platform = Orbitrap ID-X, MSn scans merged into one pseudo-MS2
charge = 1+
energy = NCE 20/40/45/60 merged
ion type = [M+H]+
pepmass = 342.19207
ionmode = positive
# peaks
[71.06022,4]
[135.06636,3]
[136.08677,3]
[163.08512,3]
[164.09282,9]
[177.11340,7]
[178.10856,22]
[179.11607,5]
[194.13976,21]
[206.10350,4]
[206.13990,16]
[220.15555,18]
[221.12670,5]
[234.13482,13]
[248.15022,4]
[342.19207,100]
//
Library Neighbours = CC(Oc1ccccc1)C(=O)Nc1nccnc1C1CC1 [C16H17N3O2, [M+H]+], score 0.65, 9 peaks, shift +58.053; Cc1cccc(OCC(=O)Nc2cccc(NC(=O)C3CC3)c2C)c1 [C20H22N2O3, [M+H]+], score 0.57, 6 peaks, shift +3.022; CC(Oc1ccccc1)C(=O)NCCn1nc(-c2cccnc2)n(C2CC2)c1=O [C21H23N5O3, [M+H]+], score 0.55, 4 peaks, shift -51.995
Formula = C18H23N5O2
Fragments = 220.15555 C11H18N5+; 194.13976 C9H16N5+; 178.10856 C8H12N5+
Smiles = CN(C)c1nc(N2CCCC2)ncc1NC(=O)COc1ccccc1
